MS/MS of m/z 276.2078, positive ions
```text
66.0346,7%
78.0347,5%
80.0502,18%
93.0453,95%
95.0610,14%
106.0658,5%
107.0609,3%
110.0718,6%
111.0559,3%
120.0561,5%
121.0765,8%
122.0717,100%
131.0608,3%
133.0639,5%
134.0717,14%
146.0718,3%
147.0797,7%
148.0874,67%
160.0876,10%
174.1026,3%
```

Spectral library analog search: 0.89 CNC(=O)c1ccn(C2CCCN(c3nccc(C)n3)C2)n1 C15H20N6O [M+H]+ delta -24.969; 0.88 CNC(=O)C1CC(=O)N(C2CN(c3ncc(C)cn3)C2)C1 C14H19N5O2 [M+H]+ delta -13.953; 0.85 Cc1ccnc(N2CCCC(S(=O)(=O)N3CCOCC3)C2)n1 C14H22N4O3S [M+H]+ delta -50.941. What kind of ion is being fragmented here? [M+H]+. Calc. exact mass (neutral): 275.1998. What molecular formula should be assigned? C16H25N3O. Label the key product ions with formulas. 160.0876 C9H10N3+; 148.0874 C8H10N3+; 134.0717 C7H8N3+; 122.0717 C6H8N3+; 121.0765 C7H9N2+; 95.0610 C5H7N2+; 93.0453 C5H5N2+; 80.0502 C5H6N+. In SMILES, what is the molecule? Cc1ccnc(N2CCC(OCC3CCCC3)CC2)n1. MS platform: Bruker timsTOF Pro 2. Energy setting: 60 eV. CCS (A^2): 174.0.
